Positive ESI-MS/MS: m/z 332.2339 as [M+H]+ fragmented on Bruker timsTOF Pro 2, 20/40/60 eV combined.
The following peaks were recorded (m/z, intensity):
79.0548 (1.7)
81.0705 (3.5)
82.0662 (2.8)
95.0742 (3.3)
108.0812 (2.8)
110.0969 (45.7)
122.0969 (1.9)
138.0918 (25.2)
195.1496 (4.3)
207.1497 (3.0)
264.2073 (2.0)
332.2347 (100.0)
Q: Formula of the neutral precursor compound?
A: C19H29N3O2
Q: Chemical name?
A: N-(2-{1-azabicyclo[2.2.2]octane-3-carbonyl}-octahydrocyclopenta[c]pyrrol-4-yl)but-3-enamide
Q: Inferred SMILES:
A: C=CCC(=O)NC1CCC2CN(C(=O)C3CN4CCC3CC4)CC21
